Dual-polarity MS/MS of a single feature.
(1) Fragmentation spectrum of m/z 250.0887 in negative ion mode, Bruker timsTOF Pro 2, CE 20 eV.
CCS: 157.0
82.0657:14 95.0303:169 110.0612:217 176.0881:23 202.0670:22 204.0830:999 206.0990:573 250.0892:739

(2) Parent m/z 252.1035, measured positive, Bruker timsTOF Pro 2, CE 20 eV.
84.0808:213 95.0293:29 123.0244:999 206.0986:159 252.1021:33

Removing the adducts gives 251.0960 from 250.0887 as [M-H]-, 251.0962 from 252.1035 as [M+H]+.
1. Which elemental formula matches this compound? C13H14FNO3
2. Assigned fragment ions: from the [M-H]- precursor, 206.0990 C12H13FNO-; 204.0830 C12H11FNO-; 110.0612 C6H8NO-; 95.0303 C6H4F-
3. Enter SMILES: O=C(O)C1CCCCN1C(=O)c1ccc(F)cc1
